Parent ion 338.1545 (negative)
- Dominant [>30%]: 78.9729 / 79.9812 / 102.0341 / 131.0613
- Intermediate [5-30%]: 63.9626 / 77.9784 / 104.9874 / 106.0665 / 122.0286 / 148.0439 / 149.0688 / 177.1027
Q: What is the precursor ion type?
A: [M-H]-
Q: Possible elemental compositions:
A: C16H25N3O3S (+0.3 ppm), C14H19F2N7O (-0.4 ppm), C12H27ClN5O2P (+7.9 ppm), C10H23FN7O3P (+9.9 ppm); 41 CHNOPSFCl formulas within 10 ppm
Q: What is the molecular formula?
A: C16H25N3O3S
Q: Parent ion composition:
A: C16H24N3O3S-
Q: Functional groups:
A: amide, aniline nitrogen, sulfonamide, benzene ring, piperidine
Q: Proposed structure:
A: CCCS(=O)(=O)NC1CCN(C(=O)c2ccccc2NC)CC1
Q: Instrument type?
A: Bruker timsTOF Pro 2
Q: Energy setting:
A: 60 eV
Q: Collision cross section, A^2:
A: 180.0
